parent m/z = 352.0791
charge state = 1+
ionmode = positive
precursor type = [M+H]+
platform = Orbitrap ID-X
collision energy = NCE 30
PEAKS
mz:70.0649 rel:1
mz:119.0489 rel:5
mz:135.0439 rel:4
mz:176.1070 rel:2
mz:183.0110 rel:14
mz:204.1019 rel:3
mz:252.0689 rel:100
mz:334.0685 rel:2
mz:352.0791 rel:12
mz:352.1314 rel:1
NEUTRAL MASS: 351.0711
PRECURSOR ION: C15H18N3O3S2+
FRAGMENTS: 252.0689 C12H14NO3S+, 183.0110 C8H7O3S+, 119.0489 C8H7O+
FORMULA: C15H17N3O3S2
RDBE: 9
GROUPS: amide; sulfonamide; benzene ring; pyrrolidine; thiazole
SMILES: c1(S(=O)(=O)N2CCCC2)cc(C(=O)Nc2nccs2)ccc1C
